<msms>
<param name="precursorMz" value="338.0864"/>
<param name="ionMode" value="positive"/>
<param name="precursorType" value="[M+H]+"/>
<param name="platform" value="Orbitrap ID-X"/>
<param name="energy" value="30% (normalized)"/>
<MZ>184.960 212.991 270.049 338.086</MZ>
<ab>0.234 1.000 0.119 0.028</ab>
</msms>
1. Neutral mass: 337.0790
2. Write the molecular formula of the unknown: C15H20BrN3O
3. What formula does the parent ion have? C15H21BrN3O+
4. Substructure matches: secondary amine; benzene ring; imidazole; aryl bromide
5. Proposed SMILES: CCOc1ccc(CNCCCn2ccnc2)cc1Br
